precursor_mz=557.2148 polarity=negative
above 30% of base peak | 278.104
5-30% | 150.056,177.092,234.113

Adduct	[2M-H]-
Formula	C14H17NO5
Smiles	O=C(O)CNC(=O)c1cccc(OCC2CCCO2)c1
Instrument	Bruker timsTOF Pro 2
Collision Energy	40 eV
Ccs	228.8
